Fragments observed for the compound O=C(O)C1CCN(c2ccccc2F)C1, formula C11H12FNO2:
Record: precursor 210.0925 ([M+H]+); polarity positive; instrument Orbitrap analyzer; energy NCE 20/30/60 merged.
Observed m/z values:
dominant (>30%) at m/z 164.087; 210.093; 122.040.
intermediate (5-30%) at m/z 192.082; 69.033; 124.056; 162.072; 41.038.
minor (<5%) at m/z 113.040; 45.033; 109.045.
